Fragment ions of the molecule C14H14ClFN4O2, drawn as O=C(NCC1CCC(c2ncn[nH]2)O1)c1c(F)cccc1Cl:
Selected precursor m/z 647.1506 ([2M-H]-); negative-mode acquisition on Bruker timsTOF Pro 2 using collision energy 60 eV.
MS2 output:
strong (>30%): 193.0730
medium (5-30%): 149.0829 108.0554
CCS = 233.6
